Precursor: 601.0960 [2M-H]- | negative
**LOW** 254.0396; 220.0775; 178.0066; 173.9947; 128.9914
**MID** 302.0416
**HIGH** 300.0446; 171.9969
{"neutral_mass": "301.0517", "formula": "C13H13ClFNO4", "precursor_ion": "C26H25Cl2F2N2O8-", "fragments": "300.0446 C13H12ClFNO4-; 171.9969 C7H4ClFNO-", "smiles": "O=C(c1ccc(Cl)cc1F)N1CCC(O)(C(=O)O)CC1", "name": "1-(4-chloro-2-fluorobenzoyl)-4-hydroxypiperidine-4-carboxylic acid", "instrument": "Bruker timsTOF Pro 2", "collision_energy": "60 eV", "ccs": "235.9"}
